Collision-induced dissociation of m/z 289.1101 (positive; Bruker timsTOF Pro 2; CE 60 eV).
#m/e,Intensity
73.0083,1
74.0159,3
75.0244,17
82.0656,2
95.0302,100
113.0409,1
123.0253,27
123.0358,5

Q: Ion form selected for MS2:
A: [M+H]+
Q: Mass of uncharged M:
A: 288.1023
Q: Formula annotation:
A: C14H13FN4O2
Q: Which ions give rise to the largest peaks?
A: 95.0302 C6H4F+
Q: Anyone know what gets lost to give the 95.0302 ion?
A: C8H10N4O2
Q: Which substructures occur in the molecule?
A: amide, nitrile, benzene ring, aryl fluoride
Q: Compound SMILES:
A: CCC(CC#N)NC(=O)c1noc(-c2ccc(F)cc2)n1
